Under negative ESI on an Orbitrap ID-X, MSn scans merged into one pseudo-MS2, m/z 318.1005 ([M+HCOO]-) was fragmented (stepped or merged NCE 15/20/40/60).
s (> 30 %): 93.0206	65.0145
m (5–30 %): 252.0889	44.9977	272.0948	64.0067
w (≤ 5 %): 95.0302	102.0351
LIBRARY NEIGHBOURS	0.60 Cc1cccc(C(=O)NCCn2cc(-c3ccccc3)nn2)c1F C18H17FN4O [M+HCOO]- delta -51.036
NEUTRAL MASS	273.1026
FORMULA	C13H12FN5O
SMILES	CN(Cc1ccccc1F)C(=O)Cn1cnc(C#N)n1
